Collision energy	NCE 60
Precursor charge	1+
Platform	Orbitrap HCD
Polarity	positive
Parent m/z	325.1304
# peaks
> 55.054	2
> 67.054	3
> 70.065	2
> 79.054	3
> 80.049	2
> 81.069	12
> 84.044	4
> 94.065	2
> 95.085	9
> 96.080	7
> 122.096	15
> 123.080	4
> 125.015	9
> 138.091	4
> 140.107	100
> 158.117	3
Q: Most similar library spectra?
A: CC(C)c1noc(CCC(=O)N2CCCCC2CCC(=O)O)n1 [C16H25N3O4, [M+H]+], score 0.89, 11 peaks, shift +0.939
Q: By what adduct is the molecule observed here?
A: [M+H]+
Q: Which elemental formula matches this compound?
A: C16H21ClN2O3
Q: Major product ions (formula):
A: 140.107 C8H14NO+, 122.096 C8H12N+, 81.069 C6H9+
Q: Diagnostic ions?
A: 125.015 = chlorobenzyl
Q: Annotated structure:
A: N(Cc1cccc(Cl)c1)C(=O)N1CCCCC1CCC(=O)O
